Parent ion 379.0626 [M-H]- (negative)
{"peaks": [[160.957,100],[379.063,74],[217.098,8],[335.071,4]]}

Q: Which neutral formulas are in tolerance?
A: C12H21ClF3N2O2PS (-0.8 ppm), C18H18Cl2N2O3 (+1.1 ppm), C14H10F6N4O2 (-2.4 ppm), C11H13N10O2PS (+4.6 ppm); 185 CHNOPSFCl formulas within 10 ppm
Q: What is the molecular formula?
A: C18H18Cl2N2O3
Q: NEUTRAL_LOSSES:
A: CO2 (carbon dioxide) to 335.071
Q: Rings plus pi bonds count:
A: 10
Q: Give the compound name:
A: 2-{[3-(3,4-dichlorophenoxy)piperidin-1-yl]methyl}pyridine-3-carboxylic acid
Q: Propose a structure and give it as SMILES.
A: O=C(O)c1cccnc1CN1CCCC(Oc2ccc(Cl)c(Cl)c2)C1
Q: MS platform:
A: Bruker timsTOF Pro 2
Q: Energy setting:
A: 20 eV
Q: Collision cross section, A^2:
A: 196.5
